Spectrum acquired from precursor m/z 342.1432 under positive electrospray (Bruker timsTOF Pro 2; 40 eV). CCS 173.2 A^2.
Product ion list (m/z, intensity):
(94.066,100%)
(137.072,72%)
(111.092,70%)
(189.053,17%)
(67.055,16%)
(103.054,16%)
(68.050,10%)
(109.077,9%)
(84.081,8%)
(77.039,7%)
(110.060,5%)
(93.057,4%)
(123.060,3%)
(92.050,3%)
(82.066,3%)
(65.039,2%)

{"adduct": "[M+H]+", "precursor_ion": "C16H19F3N3O2+", "fragments": "189.053 C9H8F3O+; 111.092 C6H11N2+; 109.077 C6H9N2+; 103.054 C8H7+; 94.066 C6H8N+; 84.081 C5H10N+; 68.050 C4H6N+; 67.055 C5H7+", "formula": "C16H18F3N3O2", "rdbe": "8", "groups": "nitrile, urea, benzene ring, piperidine, trifluoromethyl", "smiles": "N#CC1CCN(C(=O)NCCc2ccc(OC(F)(F)F)cc2)CC1"}
